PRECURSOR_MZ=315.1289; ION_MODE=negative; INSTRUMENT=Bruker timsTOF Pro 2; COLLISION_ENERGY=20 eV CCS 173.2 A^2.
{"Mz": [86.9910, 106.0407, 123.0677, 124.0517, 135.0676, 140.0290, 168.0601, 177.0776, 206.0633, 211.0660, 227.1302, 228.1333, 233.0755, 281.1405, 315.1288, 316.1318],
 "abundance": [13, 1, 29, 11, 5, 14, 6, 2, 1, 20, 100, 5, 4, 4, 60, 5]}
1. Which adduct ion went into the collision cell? [M-H]-
2. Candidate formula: C16H20N4OS
3. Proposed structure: Cc1cc(N)nc(SC(C)C(=O)NCCc2ccccc2)n1
